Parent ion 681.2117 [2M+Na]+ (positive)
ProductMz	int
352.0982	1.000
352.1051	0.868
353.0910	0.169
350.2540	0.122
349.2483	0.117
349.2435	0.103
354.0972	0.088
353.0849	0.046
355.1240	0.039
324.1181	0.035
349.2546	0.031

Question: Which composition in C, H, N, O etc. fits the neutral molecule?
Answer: C16H16FN5S
Question: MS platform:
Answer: Bruker timsTOF Pro 2
Question: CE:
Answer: 20 eV
Question: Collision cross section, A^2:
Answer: 249.7
